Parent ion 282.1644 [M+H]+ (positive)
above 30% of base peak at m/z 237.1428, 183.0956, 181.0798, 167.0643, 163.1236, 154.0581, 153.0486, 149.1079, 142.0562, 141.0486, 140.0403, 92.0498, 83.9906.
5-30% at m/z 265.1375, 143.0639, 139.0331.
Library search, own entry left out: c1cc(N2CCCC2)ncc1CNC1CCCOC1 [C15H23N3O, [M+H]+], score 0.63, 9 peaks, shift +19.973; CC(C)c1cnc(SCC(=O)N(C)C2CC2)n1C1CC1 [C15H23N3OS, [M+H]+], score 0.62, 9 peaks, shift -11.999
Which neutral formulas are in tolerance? C12H28NO2PS (-2.5 ppm), C14H23N3OS (+3.3 ppm), C12H25FNO3P (+5.4 ppm), C11H27N3OS2 (-8.6 ppm), C15H24NO2P (+9.5 ppm); 15 CHNOPSFCl formulas within 10 ppm
State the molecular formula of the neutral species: C14H23N3OS
Formula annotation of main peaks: 183.0956 C9H15N2S+; 181.0798 C9H13N2S+; 153.0486 C7H9N2S+
Which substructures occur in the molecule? amide, thioether, imidazole
SMILES: n1(C2CC2)c(C(C)C)cnc1SC(C(N)=O)C(C)C
Which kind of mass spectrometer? Bruker timsTOF Pro 2
Collision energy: 40 eV
CCS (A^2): 164.1
